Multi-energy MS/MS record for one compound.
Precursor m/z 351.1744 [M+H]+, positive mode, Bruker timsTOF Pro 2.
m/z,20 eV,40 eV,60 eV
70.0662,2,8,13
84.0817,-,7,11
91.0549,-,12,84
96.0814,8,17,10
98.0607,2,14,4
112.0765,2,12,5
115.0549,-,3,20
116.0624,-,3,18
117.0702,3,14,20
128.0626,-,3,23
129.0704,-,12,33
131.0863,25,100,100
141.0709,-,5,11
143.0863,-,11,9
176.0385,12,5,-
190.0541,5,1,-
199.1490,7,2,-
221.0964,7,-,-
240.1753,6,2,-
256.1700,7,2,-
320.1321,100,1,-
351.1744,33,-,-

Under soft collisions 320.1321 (C17H22NO3S+) leads; under hard collisions 131.0863 (C10H11+) leads.
1. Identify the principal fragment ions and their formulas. 320.1321 C17H22NO3S+; 176.0385 C6H10NO3S+; 143.0863 C11H11+; 141.0709 C11H9+; 131.0863 C10H11+; 129.0704 C10H9+; 128.0626 C10H8+; 117.0702 C9H9+
2. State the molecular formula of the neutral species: C18H26N2O3S
3. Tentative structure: CNS(=O)(=O)CC(=O)N1CCCC1CC1CCCc2ccccc21
